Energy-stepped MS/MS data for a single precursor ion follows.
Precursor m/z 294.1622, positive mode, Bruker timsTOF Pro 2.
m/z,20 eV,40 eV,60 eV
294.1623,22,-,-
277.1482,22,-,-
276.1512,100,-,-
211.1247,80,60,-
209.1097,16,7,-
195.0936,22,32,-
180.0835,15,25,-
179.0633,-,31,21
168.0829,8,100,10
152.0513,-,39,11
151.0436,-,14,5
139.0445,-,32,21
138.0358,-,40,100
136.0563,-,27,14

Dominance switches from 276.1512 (C15H19FN3O+) to 138.0358 (C7H5FNO+) across the collision energy range.
Precursor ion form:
[M+H]+
Determine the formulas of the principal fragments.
276.1512 C15H19FN3O+, 211.1247 C11H16FN2O+, 209.1097 C11H14FN2O+, 195.0936 C10H12FN2O+, 180.0835 C10H11FNO+, 179.0633 C9H8FN2O+, 168.0829 C9H11FNO+, 152.0513 C8H7FNO+
What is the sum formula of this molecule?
C15H20FN3O2
Proposed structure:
COc1cc(F)ccc1N1CCN(C(=O)C2(N)CC2)CC1
